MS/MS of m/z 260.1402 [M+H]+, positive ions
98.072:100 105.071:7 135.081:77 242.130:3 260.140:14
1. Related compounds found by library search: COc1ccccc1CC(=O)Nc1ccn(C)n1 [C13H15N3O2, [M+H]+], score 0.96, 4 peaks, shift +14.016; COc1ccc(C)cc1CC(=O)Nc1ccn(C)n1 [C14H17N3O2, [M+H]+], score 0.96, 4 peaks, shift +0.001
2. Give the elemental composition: C14H17N3O2
3. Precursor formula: C14H18N3O2+
4. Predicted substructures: amide, methoxy, benzene ring, pyrazole
5. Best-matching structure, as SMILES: COc1ccc(C)cc1CC(=O)Nc1cc(C)n[nH]1
6. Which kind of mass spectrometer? Bruker timsTOF Pro 2
7. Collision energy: 20 eV
8. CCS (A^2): 163.3
